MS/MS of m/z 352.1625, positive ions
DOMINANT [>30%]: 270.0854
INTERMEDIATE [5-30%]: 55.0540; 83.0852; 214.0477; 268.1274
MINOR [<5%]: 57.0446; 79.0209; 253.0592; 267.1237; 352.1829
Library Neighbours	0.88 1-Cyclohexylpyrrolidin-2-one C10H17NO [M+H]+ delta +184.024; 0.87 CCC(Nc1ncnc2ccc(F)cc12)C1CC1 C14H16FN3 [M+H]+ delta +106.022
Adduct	[M+H]+
Neutral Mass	351.1558
Candidate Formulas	C16H25N5S2 (+0.2 ppm), C18H20F3N3O (-1.8 ppm), C13H23F2N5O2S (+3.3 ppm); 25 CHNOPSFCl formulas within 5 ppm
Formula	C18H20F3N3O
Precursor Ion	C18H21F3N3O+
Fragments	270.0854 C12H11F3N3O+; 83.0852 C6H11+; 55.0540 C4H7+
Smiles	COc1cc(-c2ccc(C(F)(F)F)cc2)nc(NC2CCCCC2)n1
Name	N-Cyclohexyl-4-methoxy-6-(4-(trifluoromethyl)phenyl)pyrimidin-2-amine
Instrument	Orbitrap ID-X
Collision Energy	NCE 45
